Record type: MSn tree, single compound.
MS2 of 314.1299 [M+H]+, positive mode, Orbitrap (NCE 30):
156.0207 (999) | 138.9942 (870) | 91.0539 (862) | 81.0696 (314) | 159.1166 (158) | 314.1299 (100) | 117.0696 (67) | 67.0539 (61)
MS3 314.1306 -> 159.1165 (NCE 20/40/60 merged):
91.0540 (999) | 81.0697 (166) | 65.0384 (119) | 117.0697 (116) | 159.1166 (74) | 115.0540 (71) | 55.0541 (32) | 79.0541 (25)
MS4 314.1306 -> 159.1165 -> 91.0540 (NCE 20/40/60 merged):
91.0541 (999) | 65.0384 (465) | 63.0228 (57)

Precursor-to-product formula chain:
C19H21ClNO+ -(C7H6ClNO)-> C12H15+ -(C5H8)-> C7H7+
From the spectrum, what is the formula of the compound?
C19H20ClNO
SMILES:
O=C(NCC1(c2ccccc2)CCCC1)c1ccc(Cl)cc1
